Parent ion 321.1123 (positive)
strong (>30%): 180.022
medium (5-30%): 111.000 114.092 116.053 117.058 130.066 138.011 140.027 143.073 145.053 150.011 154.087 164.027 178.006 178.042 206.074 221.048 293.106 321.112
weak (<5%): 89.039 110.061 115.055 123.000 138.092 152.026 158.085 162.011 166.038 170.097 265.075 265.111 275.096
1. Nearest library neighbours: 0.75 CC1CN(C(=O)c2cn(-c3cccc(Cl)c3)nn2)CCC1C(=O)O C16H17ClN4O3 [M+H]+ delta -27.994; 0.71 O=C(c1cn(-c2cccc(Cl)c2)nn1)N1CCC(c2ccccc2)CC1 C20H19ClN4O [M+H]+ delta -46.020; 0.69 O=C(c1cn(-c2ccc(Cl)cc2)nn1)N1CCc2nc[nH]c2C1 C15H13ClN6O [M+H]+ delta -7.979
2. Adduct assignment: [M+H]+
3. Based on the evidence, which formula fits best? C15H17ClN4O2
4. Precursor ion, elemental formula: C15H18ClN4O2+
5. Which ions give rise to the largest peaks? 114.092 C6H12NO+; 111.000 C6H4Cl+
6. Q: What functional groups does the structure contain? amide; benzene ring; aryl chloride
7. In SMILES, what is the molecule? CC1CCOCCN1C(=O)c1cn(-c2cccc(Cl)c2)nn1
8. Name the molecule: 4-[1-(3-chlorophenyl)-1H-1,2,3-triazole-4-carbonyl]-5-methyl-1,4-oxazepane
9. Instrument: Bruker timsTOF Pro 2
10. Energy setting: 20/40/60 eV combined
